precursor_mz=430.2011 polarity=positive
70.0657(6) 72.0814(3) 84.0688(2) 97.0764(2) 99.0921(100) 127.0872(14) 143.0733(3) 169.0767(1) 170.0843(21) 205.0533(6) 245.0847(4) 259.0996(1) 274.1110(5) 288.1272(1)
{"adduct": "[M+H]+", "neutral_mass": "429.1932", "candidate_formulas": "C22H28ClN5O2 (+1.6 ppm), C11H27F4N7O6 (-4.8 ppm), C14H29ClFN7O5 (+8.3 ppm); 112 CHNOPSFCl formulas within 10 ppm", "formula": "C22H28ClN5O2", "fragments": "170.0843 C11H10N2+; 127.0872 C6H11N2O+; 99.0921 C5H11N2+", "smiles": "CN1CCN(CC(=O)N2Cc3cnn(-c4ccccc4Cl)c3CC(C)(C)C2)CC1=O", "instrument": "Bruker timsTOF Pro 2", "collision_energy": "60 eV", "ccs": "204.2"}
